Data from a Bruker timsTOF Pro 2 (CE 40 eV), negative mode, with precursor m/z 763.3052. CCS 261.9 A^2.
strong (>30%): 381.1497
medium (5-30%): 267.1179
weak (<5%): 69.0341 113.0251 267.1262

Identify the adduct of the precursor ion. [2M-H]-. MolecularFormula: C18H26N2O5S. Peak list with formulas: 113.0251 C5H5O3-. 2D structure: CC(C)c1ccc(S(=O)(=O)N2CCN(C(=O)CCCC(=O)O)CC2)cc1.
